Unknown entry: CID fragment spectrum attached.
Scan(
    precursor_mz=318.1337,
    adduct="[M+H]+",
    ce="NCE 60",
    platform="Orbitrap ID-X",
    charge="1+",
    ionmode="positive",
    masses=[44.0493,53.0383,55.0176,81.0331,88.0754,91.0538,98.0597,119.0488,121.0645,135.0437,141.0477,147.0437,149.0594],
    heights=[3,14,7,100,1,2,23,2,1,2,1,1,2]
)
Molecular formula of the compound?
C17H19NO5
Enter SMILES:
COCCN(Cc1ccoc1)C(=O)C1COc2ccccc2O1
